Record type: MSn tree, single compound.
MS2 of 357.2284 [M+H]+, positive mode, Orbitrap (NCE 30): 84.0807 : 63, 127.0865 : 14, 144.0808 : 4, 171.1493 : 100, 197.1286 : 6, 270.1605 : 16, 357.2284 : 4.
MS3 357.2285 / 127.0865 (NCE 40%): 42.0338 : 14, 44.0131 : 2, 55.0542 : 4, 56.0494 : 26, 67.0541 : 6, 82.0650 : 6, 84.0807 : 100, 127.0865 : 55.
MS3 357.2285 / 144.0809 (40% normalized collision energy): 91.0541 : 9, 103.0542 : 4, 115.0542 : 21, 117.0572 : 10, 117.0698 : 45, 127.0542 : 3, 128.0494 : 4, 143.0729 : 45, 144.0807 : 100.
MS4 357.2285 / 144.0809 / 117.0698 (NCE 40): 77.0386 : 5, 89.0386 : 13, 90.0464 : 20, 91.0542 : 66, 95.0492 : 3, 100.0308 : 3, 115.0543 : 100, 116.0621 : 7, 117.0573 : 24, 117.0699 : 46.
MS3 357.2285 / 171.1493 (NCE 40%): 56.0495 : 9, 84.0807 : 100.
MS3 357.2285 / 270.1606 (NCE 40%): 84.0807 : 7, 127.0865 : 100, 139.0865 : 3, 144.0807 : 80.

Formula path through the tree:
C20H29N4O2+, minus C14H18N2O gives C6H11N2O+
C20H29N4O2+, minus C10H19N3O2 gives C10H10N+, minus CHN gives C9H9+
C20H29N4O2+, minus C11H10N2O gives C9H19N2O+
C20H29N4O2+, minus C4H9NO gives C16H20N3O+
- Determine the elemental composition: C20H28N4O2
- Structure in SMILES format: O=C(NCCc1c[nH]c2ccccc12)N1CCCC1CN1CCOCC1
